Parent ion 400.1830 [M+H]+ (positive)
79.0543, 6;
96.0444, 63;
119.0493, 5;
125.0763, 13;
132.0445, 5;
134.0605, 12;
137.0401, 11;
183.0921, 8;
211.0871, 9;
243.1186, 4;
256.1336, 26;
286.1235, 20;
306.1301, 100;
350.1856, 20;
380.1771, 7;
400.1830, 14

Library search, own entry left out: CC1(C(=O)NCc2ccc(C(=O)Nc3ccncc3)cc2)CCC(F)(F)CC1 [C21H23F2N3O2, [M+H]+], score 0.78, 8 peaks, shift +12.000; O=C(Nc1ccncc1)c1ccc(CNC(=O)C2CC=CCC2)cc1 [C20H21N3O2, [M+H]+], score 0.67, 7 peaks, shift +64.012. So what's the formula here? C22H23F2N3O2. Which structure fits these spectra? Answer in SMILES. O=C(Nc1ccncc1)c1ccc(CNC(=O)C2CCCC3(C2)CC3(F)F)cc1. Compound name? 1,1-difluoro-N-({4-[(pyridin-4-yl)carbamoyl]phenyl}methyl)spiro[2.5]octane-5-carboxamide. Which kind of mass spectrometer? Bruker timsTOF Pro 2. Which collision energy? 40 eV. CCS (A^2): 205.7.
